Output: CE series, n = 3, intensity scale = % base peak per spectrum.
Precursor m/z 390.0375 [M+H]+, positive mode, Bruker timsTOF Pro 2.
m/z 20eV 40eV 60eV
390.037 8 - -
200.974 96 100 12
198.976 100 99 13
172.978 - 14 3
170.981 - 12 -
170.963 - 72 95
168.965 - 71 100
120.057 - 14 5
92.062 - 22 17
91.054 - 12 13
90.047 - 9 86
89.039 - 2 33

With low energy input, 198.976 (C8H8BrO+) is the prominent product ion; with high energy input, 168.965 (C7H6Br+) is.
{"fragments": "198.976 C8H8BrO+, 170.981 C7H8Br+, 168.965 C7H6Br+, 120.057 C8H8O+, 92.062 C7H8+, 91.054 C7H7+, 90.047 C7H6+, 89.039 C7H5+", "formula": "C15H20BrNO4S", "smiles": "COc1ccc(Br)cc1CN(C)C(=O)CC1CCS(=O)(=O)C1"}
